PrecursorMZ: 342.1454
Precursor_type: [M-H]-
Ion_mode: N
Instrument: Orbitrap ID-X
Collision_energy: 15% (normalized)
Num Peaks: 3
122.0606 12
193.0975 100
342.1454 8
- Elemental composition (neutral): C18H21N3O4
- Main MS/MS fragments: 193.0975 C10H13N2O2-; 122.0606 C7H8NO-
- Structure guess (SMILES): n1c(C)c(NC(=O)Nc2cccc(OC)c2)cc(C(=O)OCC)c1C
